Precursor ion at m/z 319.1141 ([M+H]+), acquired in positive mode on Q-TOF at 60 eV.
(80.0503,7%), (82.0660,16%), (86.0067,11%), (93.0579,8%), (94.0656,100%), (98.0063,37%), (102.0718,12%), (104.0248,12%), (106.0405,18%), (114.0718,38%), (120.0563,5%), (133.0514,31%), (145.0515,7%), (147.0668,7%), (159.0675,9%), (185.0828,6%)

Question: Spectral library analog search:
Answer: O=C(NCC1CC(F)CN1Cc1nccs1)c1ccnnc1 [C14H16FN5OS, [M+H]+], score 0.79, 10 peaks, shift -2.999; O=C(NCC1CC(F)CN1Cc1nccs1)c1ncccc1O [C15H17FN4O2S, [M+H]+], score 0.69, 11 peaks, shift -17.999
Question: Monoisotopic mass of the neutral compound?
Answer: 318.1063
Question: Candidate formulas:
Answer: C14H15FN6S (+1.7 ppm), C14H10N10 (-6.8 ppm), C9H24ClN4O2PS (+7.0 ppm), C14H12F2N6O (+8.7 ppm); 62 CHNOPSFCl formulas within 10 ppm
Question: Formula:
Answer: C14H15FN6S
Question: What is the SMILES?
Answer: C1C(F)CN(Cc2nccs2)C1CNc1cnc(C#N)cn1
Question: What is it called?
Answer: 5-({[(2S,4S)-4-fluoro-1-[(1,3-thiazol-2-yl)methyl]pyrrolidin-2-yl]methyl}amino)pyrazine-2-carbonitrile
